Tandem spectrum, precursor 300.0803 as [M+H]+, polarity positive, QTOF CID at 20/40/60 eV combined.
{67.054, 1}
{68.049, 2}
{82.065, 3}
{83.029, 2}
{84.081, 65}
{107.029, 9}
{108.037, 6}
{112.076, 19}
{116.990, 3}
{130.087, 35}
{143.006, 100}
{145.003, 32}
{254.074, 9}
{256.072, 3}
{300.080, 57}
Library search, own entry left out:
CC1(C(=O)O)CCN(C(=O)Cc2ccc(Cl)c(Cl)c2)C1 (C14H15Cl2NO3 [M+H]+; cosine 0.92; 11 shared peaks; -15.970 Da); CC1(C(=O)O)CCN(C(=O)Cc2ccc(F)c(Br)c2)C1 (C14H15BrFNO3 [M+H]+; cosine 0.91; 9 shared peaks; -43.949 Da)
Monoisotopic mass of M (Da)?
299.0724
Which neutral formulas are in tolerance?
C8H13N9S2 (-1.7 ppm), C14H15ClFNO3 (+1.9 ppm), C12H11F6NO (-4.9 ppm), C8H16ClFN5O2P (+5.4 ppm), C11H13N3O7 (-7.8 ppm); 48 CHNOPSFCl formulas within 10 ppm
Assigned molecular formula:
C14H15ClFNO3
Q: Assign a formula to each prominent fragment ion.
143.006 C7H5ClF+; 130.087 C6H12NO2+; 84.081 C5H10N+
SMILES:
CC1(C(=O)O)CCN(C(=O)Cc2c(F)cccc2Cl)C1
Exam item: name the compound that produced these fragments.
1-[2-(2-chloro-6-fluorophenyl)acetyl]-3-methylpyrrolidine-3-carboxylic acid
